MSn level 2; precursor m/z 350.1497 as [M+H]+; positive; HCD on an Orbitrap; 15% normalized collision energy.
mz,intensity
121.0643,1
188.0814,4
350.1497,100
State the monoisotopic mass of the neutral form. 349.1426. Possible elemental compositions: C12H20F5N3O3 (-0.2 ppm), C20H19N3O3 (-0.6 ppm), C17H23ClF3NO (+1.1 ppm); 29 CHNOPSFCl formulas within 5 ppm. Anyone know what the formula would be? C20H19N3O3. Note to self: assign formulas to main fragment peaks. 188.0814 C10H10N3O+. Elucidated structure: COc1ccccc1CCC(=O)Nc1cnc(-c2cccc(O)c2)nc1.
